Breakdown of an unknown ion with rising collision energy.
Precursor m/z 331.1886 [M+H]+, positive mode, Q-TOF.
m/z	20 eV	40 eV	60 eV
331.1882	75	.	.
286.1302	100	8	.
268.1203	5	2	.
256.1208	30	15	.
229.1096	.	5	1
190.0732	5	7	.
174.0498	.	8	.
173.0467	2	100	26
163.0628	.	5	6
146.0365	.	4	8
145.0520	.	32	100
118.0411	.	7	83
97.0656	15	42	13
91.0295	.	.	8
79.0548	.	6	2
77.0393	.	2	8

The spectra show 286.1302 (C14H16N5O2+) as the strongest signal at low energy, with 145.0520 (C7H5N4+) taking its place at high energy.
1. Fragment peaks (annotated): 286.1302 C14H16N5O2+, 256.1208 C13H14N5O+, 173.0467 C8H5N4O+, 145.0520 C7H5N4+, 97.0656 C6H9O+
2. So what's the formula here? C16H22N6O2
3. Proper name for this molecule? N-{[4-(dimethylamino)oxan-4-yl]methyl}-2-(1H-1,2,4-triazol-1-yl)pyridine-4-carboxamide
4. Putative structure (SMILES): CN(C)C1(CNC(=O)c2ccnc(-n3cncn3)c2)CCOCC1
